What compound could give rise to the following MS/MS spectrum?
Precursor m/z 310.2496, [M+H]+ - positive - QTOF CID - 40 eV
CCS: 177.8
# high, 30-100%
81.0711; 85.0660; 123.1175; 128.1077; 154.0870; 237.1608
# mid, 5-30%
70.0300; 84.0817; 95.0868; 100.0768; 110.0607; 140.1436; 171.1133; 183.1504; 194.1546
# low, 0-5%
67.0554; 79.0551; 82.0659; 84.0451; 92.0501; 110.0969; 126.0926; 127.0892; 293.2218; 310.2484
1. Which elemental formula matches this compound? C17H31N3O2
2. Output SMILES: C1N(C(=O)NC2CC(C)(C)NC(C)(C)C2)CCOC12CCC2
